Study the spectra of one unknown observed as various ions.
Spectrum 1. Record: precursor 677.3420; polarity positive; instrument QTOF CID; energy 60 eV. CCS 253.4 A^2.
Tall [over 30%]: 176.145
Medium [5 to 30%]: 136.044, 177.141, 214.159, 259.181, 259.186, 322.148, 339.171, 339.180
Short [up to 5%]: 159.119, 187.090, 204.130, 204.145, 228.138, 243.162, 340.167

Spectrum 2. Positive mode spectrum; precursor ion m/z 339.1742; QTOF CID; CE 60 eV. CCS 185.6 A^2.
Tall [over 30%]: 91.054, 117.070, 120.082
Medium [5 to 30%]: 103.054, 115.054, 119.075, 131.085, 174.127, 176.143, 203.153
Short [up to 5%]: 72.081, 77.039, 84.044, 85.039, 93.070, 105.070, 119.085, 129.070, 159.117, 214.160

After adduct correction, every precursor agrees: 338.1674 from 677.3420 as [2M+H]+, 338.1669 from 339.1742 as [M+H]+.
formula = C17H26N2O3S
fragments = from the [M+H]+ precursor, 176.143 C12H18N+; 120.082 C8H10N+; 117.070 C9H9+; 115.054 C9H7+; 91.054 C7H7+
smiles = C(CS(C)(=O)=O)C(N)C(=O)N1CC(c2ccccc2)C(C)(C)C1
